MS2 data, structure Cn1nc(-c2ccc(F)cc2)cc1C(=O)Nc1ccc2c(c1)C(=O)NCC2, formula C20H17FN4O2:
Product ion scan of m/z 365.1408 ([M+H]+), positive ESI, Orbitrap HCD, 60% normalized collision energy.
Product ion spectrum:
109.045 180 [C7H6F+]; 118.065 168 [C8H8N+]; 132.045 583 [C8H6NO+]; 134.040 424; 136.056 213; 146.060 280 [C9H8NO+]; 150.072 102; 161.071 99 [C9H9N2O+]; 175.067 108 [C10H8FN2+]; 177.083 999 [C10H10FN2+]; 189.066 101 [C10H9N2O2+]; 203.062 695 [C11H8FN2O+]
